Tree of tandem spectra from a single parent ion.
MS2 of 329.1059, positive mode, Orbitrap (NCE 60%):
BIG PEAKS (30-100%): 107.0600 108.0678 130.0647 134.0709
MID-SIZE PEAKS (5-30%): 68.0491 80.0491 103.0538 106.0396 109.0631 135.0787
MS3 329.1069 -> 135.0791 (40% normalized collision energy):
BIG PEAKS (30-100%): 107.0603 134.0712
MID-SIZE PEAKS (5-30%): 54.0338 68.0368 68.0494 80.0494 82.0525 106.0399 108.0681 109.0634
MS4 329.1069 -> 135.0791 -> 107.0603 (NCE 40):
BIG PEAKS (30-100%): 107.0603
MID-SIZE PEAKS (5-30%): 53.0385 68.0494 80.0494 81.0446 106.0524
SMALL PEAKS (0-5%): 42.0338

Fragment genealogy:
C16H17N4O2S+ -(C9H8NO2S)-> C7H9N3+ -(CH2N)-> C6H7N2+
ADDUCT	[M+H]+
FORMULA	C16H16N4O2S
SMILES	Cn1ccc2cccc(S(=O)(=O)Nc3cnc(C4CC4)nc3)c21
